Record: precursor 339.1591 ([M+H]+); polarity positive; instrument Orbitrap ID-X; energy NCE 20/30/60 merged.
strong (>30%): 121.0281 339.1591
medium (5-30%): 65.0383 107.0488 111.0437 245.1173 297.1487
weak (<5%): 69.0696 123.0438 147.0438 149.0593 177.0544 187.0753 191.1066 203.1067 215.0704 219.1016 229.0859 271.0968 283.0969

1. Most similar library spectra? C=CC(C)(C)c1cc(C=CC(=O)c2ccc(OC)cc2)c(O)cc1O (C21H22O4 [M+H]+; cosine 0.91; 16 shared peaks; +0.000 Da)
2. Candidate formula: C21H22O4
3. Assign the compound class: Linear 1,3-diarylpropanoids
4. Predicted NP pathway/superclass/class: Shikimates and Phenylpropanoids; Flavonoids; Chalcones
5. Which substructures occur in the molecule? ketone, phenol, methoxy, benzene ring
6. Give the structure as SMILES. C=C(C)C(C)c1cc(C=CC(=O)c2ccc(O)cc2)c(OC)cc1O
7. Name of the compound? Licochalcone E
8. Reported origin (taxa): Glycyrrhiza inflata, Glycyrrhiza glabra
